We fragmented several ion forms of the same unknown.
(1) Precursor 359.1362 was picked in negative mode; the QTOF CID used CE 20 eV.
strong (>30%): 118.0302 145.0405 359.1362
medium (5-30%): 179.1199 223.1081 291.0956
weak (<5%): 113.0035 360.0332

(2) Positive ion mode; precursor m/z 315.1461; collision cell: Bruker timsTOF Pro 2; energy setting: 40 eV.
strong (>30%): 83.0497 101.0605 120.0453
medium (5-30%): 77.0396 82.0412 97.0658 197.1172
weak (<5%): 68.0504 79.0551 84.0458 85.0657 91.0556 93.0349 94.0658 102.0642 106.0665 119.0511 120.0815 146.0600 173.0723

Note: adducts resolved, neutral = 314.1380 from 359.1362 as [M+HCOO]-; 314.1388 from 315.1461 as [M+H]+.
Question: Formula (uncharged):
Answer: C16H18N4O3
Question: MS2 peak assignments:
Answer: from the [M+H]+ precursor, 120.0453 C7H6NO+; 101.0605 C5H9O2+; 97.0658 C6H9O+; 83.0497 C5H7O+; 82.0412 C3H4N3+
Question: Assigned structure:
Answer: N#Cc1cccc(OCc2cn(CC3(O)CCCOC3)nn2)c1
